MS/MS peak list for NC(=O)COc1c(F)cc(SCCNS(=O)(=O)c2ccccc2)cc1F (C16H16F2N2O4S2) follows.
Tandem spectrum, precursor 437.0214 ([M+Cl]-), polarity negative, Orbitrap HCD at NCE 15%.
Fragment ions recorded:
Intense (> 30 %): 218.0088 [C8H6F2NO2S-] 401.0430 [C16H15F2N2O4S2-]
Moderate (5–30 %): 198.0026 [C8H5FNO2S-] 381.0368 [C16H14FN2O4S2-]
